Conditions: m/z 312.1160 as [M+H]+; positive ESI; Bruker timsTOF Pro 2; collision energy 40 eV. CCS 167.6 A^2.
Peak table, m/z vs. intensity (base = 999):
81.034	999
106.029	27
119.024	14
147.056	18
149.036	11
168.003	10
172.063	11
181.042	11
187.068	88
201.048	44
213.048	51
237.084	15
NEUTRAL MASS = 311.1081
FORMULA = C14H15F2N3O3
FRAGMENTS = 213.048 C9H7F2N2O2+; 201.048 C8H7F2N2O2+; 81.034 C5H5O+
SMILES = c1coc(CN(C)C(=O)Nc2cccc(OCC(F)F)n2)c1
NAME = 1-[6-(2,2-difluoroethoxy)pyridin-2-yl]-3-[(furan-2-yl)methyl]-3-methylurea
